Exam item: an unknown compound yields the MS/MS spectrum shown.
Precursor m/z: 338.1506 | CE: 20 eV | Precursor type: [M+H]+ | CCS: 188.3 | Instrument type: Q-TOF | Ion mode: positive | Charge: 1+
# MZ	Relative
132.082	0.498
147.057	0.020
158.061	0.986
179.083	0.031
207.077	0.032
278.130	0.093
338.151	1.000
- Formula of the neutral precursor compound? C19H19N3O3
- Translate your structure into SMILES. COCC(=O)Nc1ccc(NC(=O)c2cccc3c2ccn3C)cc1
